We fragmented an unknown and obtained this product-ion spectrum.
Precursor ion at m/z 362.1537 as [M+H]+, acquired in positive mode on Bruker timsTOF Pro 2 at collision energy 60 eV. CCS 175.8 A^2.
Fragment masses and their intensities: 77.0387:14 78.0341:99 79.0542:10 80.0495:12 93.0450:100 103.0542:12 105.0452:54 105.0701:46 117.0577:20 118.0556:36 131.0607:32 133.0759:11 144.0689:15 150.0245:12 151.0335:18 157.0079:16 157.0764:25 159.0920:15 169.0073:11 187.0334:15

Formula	C18H23N3O3S
Rdbe	9
Smiles	NS(=O)(=O)c1cccnc1N1CCC(OCCc2ccccc2)CC1
